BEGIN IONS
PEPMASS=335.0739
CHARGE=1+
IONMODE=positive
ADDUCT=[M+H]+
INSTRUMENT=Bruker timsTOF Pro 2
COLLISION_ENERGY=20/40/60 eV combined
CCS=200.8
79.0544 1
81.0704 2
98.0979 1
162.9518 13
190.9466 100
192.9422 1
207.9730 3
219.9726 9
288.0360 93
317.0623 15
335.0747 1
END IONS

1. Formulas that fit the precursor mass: C10H20FO7PS (+4.4 ppm), C14H17Cl2FN2O2 (+4.5 ppm), C12H10F4N4O3 (-6.8 ppm), C8H12ClFN10S (+8.0 ppm); 101 CHNOPSFCl formulas within 10 ppm
2. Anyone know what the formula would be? C14H17Cl2FN2O2
3. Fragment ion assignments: 317.0623 C14H16Cl2FN2O+; 288.0360 C13H13Cl2FNO+; 190.9466 C7H2Cl2FO+
4. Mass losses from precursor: H2O (water) to 317.0623
5. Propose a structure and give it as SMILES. c1c(F)c(Cl)cc(Cl)c1C(=O)N1CCC(O)(CCN)CC1
